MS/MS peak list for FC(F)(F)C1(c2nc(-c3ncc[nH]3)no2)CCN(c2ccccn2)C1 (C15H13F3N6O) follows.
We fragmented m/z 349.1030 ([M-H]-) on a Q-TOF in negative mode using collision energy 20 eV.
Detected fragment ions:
- Strong: 349.102 / 243.050 / 223.043
- Medium: 309.091 / 203.037
- Weak: 289.083 / 224.041 / 108.019 / 107.036 / 106.028
CCS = 184.1
